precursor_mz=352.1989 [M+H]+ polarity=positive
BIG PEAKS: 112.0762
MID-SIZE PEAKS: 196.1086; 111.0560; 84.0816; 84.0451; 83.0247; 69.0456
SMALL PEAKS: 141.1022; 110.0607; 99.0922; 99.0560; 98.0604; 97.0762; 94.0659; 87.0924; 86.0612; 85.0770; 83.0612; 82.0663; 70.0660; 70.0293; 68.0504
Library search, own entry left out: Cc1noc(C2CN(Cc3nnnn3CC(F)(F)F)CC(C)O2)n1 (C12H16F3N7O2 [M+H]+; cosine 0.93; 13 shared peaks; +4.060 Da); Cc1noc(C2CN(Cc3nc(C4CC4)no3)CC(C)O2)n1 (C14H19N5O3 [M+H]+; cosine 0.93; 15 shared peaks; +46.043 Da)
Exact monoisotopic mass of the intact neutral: 351.1907
Which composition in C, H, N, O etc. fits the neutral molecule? C16H25N5O4
Fragment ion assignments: 196.1086 C9H14N3O2+, 112.0762 C6H10NO+, 84.0816 C5H10N+, 83.0247 C3H3N2O+, 69.0456 C3H5N2+
Translate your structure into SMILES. CC(=O)N1CCN(C(=O)CN2CC(C)OC(c3nc(C)no3)C2)CC1
Which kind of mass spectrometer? Bruker timsTOF Pro 2
Energy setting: 60 eV
CCS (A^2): 185.5
